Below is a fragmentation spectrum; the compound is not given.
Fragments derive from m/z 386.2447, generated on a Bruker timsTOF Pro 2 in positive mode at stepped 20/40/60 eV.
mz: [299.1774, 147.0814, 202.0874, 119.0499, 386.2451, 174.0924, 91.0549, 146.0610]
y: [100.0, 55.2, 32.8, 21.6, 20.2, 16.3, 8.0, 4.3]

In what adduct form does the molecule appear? [M+H]+. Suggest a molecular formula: C22H31N3O3. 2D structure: C1CC(CN2CCOCC2)CCN1Cc1coc(-c2ccc(OCC)cc2)n1.
